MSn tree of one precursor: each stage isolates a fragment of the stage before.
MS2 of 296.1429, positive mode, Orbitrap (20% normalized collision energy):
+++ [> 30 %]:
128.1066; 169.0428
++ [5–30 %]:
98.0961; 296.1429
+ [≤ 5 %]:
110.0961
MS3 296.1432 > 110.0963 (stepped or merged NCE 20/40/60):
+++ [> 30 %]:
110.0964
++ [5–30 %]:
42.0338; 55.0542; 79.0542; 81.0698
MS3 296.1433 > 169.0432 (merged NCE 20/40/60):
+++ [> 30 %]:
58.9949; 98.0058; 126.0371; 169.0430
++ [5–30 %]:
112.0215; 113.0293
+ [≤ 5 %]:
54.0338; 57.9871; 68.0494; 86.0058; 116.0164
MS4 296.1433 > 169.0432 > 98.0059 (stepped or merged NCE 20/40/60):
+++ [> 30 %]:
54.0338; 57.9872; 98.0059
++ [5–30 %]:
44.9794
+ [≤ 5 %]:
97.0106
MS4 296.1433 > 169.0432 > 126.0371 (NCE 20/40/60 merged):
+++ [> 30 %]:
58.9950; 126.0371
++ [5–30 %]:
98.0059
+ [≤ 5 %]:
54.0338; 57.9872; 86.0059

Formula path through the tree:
C14H22N3O2S+ -(C7H10N2O2S)-> C7H12N+
C14H22N3O2S+ -(C7H13NO)-> C7H9N2OS+ -(C3H5NO)-> C4H4NS+
C14H22N3O2S+ -(C7H13NO)-> C7H9N2OS+ -(CHNO)-> C6H8NS+
1. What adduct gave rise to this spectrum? [M+H]+
2. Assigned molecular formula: C14H21N3O2S
3. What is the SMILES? CC(CNC(=O)N1CCC2(CCO2)CC1)c1nccs1
